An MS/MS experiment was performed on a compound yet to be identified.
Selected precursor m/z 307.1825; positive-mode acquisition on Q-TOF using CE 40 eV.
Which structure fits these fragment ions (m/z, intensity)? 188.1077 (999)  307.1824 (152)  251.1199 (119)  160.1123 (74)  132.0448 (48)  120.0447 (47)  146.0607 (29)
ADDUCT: [M+H]+
FORMULA: C17H23FN2O2
GROUPS: amide, alcohol, aniline nitrogen, benzene ring, piperidine, pyrrolidine
SMILES: O=C(c1ccc(N2CCCCC2)cc1)N1CC(F)CC1CO
NAME: [(2S,4S)-4-fluoro-1-[4-(piperidin-1-yl)benzoyl]pyrrolidin-2-yl]methanol
